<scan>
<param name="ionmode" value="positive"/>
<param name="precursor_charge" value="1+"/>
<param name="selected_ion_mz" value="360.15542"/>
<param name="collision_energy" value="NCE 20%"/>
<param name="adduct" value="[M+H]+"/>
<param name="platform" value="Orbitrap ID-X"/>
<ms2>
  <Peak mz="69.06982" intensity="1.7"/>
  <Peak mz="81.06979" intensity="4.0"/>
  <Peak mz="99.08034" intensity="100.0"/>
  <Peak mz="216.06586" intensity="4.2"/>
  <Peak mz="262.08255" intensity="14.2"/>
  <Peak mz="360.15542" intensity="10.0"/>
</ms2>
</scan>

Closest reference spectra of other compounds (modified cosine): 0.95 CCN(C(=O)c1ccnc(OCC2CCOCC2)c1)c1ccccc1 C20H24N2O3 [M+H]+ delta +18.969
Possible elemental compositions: C14H17F4N7 (0.0 ppm), C18H21N3O5 (+0.1 ppm), C16H23F2N3O2S (+0.7 ppm), C19H17N7O (-3.7 ppm); 34 CHNOPSFCl formulas within 5 ppm
Top-ranked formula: C18H21N3O5
Elemental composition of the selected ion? C18H22N3O5+
Which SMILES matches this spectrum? Cc1c(C(=O)OCC2CCOCC2)nnn1-c1ccc2c(c1)OCCO2
